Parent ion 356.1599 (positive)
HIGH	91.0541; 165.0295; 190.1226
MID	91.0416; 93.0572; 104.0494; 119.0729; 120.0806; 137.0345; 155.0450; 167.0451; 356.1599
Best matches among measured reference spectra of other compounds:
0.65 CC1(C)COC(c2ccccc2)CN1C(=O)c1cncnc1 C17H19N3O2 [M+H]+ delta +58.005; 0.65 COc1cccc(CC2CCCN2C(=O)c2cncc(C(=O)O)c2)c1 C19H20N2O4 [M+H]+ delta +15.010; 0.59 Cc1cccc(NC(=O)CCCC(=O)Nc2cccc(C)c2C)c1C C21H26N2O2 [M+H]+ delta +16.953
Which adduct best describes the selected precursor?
[M+H]+
Possible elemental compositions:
C14H22ClN7O2 (+0.8 ppm), C19H21N3O4 (-1.6 ppm), C14H21F4N3O3 (+2.0 ppm), C13H30N3O2PS2 (+2.6 ppm), C12H18FN9O3 (+2.7 ppm); 30 CHNOPSFCl formulas within 5 ppm
Molecular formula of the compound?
C19H21N3O4
Major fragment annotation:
190.1226 C12H16NO+, 167.0451 C7H7N2O3+, 165.0295 C7H5N2O3+, 119.0729 C8H9N+, 104.0494 C7H6N+, 93.0572 C6H7N+, 91.0541 C7H7+, 91.0416 C6H5N+
Substructure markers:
91.0541 = benzyl/tropylium
What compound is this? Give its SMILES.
N1(C(=O)c2cc([N+](=O)[O-])cnc2C)CC(c2ccccc2)OCC1(C)C
Which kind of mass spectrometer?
Orbitrap ID-X, MSn scans merged into one pseudo-MS2
Collision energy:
NCE 20/30/40/60 merged
